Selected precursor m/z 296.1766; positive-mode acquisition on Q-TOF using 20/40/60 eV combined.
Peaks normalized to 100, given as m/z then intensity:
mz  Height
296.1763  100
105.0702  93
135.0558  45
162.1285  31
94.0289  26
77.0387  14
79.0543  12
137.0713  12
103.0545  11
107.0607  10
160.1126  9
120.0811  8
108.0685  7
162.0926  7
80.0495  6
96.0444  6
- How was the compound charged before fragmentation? [M+H]+
- Monoisotopic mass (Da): 295.1685
- Deduce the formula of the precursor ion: C18H22N3O+
- What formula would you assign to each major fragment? 162.1285 C11H16N+; 135.0558 C7H7N2O+; 105.0702 C8H9+; 94.0289 C5H4NO+; 77.0387 C6H5+
- Peak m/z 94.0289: C5H4NO+
- Which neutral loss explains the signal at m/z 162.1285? C7H6N2O
- Diagnostic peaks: 77.0387 = phenyl
- Assigned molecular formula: C18H21N3O
- In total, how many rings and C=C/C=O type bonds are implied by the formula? 10
- Which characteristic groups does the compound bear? amide; benzene ring; pyrimidine
- Structure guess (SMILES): C(=O)(c1cnc(C)nc1C)N(Cc1cccc(C)c1)C1CC1
